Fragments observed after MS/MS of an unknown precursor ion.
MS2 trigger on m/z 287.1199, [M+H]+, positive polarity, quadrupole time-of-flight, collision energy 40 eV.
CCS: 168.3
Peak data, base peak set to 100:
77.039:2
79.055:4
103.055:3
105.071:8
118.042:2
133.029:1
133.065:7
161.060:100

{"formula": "C16H15FN2O2", "smiles": "CC1COc2ccc(C(=O)NCc3ncccc3F)cc21"}
